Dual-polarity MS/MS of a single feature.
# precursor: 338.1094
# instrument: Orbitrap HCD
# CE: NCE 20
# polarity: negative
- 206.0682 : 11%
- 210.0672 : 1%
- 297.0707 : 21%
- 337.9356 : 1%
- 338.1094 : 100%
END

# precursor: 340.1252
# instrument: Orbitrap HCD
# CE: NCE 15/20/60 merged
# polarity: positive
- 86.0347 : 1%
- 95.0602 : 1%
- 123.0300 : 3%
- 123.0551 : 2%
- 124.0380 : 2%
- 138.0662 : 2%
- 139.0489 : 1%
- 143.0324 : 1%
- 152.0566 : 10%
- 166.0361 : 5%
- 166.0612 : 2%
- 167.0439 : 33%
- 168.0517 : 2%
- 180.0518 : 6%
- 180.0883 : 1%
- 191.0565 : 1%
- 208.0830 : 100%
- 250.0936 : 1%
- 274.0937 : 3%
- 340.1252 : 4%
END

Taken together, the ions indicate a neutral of 339.1167 from 338.1094 as [M-H]-; 339.1179 from 340.1252 as [M+H]+.
Q: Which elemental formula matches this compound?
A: C13H17N5O6
Q: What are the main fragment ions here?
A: from the [M-H]- precursor, 297.0707 C10H11N5O6-, 206.0682 C8H8N5O2-
Q: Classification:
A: Purine nucleosides
Q: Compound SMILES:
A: C=CCn1c(=O)n(C2OC(CO)C(O)C2O)c2[nH]c(N)nc(=O)c21
